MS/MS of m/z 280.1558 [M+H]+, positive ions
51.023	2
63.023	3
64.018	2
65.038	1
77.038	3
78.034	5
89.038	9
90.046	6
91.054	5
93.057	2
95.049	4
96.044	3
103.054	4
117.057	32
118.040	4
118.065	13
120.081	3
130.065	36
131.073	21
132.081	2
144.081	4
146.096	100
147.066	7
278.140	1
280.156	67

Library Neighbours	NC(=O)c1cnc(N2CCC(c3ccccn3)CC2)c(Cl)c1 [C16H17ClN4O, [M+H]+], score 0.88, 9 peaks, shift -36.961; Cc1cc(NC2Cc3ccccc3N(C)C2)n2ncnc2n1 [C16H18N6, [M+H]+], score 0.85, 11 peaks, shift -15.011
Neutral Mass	279.1484
Formula	C16H17N5
Smiles	c1ccc(C2CCN(c3ncnc4[nH]ccc34)CC2)nc1
Instrument	Orbitrap ID-X, MSn scans merged into one pseudo-MS2
Collision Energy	stepped or merged NCE 20/40/45/60
